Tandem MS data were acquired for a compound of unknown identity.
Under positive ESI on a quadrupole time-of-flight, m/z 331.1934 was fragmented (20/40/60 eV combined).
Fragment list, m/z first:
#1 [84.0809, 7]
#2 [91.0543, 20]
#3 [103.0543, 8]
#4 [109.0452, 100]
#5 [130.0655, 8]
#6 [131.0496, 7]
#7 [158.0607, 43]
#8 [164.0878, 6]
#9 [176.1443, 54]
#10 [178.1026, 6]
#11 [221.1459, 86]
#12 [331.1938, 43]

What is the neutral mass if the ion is [M+H]+? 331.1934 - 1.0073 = 330.1861 Da.
Q: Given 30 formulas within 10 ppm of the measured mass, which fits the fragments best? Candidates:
C18H23FN4O +1.6 ppm, 100%
C15H24F2N4O2 -1.8 ppm, 83%
C11H20F2N10 +6.3 ppm, 85%
Of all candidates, C18H23FN4O explains the product ions best (+1.6 ppm, RDBE 9).
MS2 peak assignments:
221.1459 C13H18FN2+, loss of C5H6N2O
130.0655 C9H8N+, loss of C9H16FN3O
109.0452 C7H6F+, loss of C11H18N4O; fluorobenzyl
103.0543 C8H7+, loss of C10H17FN4O
91.0543 C7H7+, loss of C11H17FN4O; benzyl/tropylium
Fragmentation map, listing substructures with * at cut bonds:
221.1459 *CN1CCCN(Cc2ccc(F)cc2)CC1
109.0452 *Cc1ccc(F)cc1
91.0543 *Cc1ccc(*)cc1
All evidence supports C18H23FN4O with the connectivity Fc1ccc(CN2CCCN(Cc3nc(C4CC4)no3)CC2)cc1.
